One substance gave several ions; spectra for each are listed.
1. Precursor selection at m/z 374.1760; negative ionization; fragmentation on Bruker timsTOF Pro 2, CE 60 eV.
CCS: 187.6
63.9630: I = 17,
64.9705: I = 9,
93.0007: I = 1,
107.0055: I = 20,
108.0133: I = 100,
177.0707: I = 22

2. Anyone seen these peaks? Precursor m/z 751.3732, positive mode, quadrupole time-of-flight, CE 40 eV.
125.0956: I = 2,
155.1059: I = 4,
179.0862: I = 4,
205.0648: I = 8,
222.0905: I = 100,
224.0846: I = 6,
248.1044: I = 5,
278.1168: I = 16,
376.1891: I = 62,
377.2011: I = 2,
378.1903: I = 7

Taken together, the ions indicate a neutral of 375.1833 from 374.1760 as [M-H]-, 375.1830 from 751.3732 as [2M+H]+.
Predicted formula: C16H29N3O5S. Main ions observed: from the [M-H]- precursor, 108.0133 C2H6NO2S-; 107.0055 C2H5NO2S-; 64.9705 HO2S-; 63.9630 O2S-. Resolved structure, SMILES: C1CC(S(=O)(=O)NCC)CN1C(=O)NC1CCOC2(CCOCC2)C1.
